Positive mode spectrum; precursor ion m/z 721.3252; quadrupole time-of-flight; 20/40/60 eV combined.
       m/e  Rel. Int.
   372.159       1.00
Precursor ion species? [2M+Na]+
Based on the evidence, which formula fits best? C22H23NO3
